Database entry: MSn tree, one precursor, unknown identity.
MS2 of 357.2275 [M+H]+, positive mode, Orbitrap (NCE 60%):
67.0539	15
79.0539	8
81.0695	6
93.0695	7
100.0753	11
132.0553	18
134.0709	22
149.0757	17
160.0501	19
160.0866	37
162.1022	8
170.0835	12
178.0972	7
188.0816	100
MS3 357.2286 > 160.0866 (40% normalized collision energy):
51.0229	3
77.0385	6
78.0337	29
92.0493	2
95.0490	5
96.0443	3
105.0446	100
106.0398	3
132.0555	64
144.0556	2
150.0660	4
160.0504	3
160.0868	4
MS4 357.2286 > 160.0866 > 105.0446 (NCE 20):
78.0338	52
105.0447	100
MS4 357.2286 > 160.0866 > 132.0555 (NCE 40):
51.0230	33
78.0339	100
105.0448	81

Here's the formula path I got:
C20H29N4O2+ -(C11H19NO2)-> C9H10N3+ -(C3H5N)-> C6H5N2+
C20H29N4O2+ -(C11H19NO2)-> C9H10N3+ -(C2H4)-> C7H6N3+
1. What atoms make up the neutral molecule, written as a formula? C20H28N4O2
2. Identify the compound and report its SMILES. C1CC2(CCOCC2)CCC1NC(=O)c1cc2cnn(CC)c2nc1C
